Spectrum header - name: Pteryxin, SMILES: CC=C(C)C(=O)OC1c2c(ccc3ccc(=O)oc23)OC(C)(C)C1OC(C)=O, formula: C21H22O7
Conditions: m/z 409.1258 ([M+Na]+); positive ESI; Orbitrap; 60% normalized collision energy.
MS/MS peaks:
67.0541 87 C5H7+
171.0806 95 C12H11O+
175.0391 999 C10H7O3+
217.0860 120 C13H13O3+
227.0709 497 C14H11O3+
245.0816 348 C14H13O4+
